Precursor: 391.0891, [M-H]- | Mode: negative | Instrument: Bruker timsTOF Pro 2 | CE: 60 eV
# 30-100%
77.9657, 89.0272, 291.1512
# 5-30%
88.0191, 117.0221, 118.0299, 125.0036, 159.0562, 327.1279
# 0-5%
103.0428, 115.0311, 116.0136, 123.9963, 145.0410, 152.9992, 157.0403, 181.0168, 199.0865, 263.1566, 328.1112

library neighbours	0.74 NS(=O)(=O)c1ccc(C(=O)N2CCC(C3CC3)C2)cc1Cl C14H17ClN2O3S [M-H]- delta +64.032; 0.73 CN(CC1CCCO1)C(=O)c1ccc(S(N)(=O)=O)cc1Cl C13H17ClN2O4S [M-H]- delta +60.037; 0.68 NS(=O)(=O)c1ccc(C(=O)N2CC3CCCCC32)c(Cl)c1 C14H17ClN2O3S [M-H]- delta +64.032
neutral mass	392.0961
formula	C19H21ClN2O3S
groups	amide; sulfonamide; benzene ring; piperidine; aryl chloride
smiles	Cc1ccccc1C1CCN(C(=O)c2ccc(S(N)(=O)=O)c(Cl)c2)CC1
name	2-chloro-4-[4-(2-methylphenyl)piperidine-1-carbonyl]benzene-1-sulfonamide
